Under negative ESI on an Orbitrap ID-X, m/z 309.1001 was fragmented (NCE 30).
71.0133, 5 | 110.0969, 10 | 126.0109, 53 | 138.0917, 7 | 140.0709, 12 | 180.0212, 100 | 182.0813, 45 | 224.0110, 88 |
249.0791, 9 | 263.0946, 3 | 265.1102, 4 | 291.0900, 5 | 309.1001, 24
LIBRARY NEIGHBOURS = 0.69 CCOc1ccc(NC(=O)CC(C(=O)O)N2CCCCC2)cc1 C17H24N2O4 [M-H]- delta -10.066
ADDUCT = [M-H]-
FORMULA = C15H19ClN2O3
FRAGMENTS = 224.0110 C10H7ClNO3-; 180.0212 C9H7ClNO-; 126.0109 C6H5ClN-
SMILES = O=C(CC(NC1CCCC1)C(=O)O)Nc1cccc(Cl)c1
